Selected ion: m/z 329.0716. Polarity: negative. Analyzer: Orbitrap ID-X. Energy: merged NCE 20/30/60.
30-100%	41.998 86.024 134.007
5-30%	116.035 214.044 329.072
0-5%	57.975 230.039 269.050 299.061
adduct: [M-H]-
precursor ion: C15H13N4O3S-
formula: C15H14N4O3S
groups: amide, alcohol, benzene ring, thiazole
smiles: O=C(NC(CO)CO)c1nccnc1-c1nc2ccccc2s1
